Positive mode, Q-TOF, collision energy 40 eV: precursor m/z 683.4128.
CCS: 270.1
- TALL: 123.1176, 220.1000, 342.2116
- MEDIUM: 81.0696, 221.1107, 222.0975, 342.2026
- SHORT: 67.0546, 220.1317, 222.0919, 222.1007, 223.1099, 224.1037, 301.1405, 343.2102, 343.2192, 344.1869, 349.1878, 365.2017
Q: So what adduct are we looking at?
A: [2M+H]+
Q: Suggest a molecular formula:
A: C18H31NO3S
Q: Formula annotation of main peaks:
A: 220.1000 C9H18NO3S+, 123.1176 C9H15+, 81.0696 C6H9+
Q: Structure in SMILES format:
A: CC(NC(=O)CS(=O)(=O)CC1CCCCC1)C1CC2CCC1C2
